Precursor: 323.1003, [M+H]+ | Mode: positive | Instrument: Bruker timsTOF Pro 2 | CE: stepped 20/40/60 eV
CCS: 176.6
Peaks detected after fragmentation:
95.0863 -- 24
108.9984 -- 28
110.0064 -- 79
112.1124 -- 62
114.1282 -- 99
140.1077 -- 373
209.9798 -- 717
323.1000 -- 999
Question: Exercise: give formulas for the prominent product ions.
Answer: 209.9798 C7H4N3OS2+; 140.1077 C8H14NO+; 114.1282 C7H16N+; 112.1124 C7H14N+
Question: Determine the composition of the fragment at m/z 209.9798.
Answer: C7H4N3OS2+
Question: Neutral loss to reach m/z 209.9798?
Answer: C7H15N
Question: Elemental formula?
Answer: C14H18N4OS2
Question: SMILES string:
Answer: N(C(=O)N1CCCCCCC1)c1nnc(-c2ccsc2)s1
